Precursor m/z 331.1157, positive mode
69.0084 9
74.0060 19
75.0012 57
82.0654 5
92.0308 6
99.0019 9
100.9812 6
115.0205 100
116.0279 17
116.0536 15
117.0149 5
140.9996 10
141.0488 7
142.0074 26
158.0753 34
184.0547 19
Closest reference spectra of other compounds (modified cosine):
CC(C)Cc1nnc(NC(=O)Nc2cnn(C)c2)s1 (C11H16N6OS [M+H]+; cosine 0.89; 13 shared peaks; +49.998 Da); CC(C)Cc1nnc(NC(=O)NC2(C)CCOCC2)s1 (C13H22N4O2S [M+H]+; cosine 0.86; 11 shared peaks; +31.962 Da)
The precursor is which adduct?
[M+H]+
Formula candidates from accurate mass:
C14H19F5OS (+2.3 ppm), C12H16F2N6OS (+3.0 ppm), C11H20F2N2O5S (+7.0 ppm), C14H15ClN8 (-7.3 ppm); 72 CHNOPSFCl formulas within 10 ppm
Give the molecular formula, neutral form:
C12H16F2N6OS
Key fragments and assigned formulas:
184.0547 C7H10N3OS+; 142.0074 C4H4N3OS+; 116.0279 C3H6N3S+
Equivalents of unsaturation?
7
Structure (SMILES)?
CC(C)Cc1nnc(NC(=O)Nc2cnn(CC(F)F)c2)s1
MS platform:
Bruker timsTOF Pro 2
Collision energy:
60 eV
CCS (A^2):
178.6
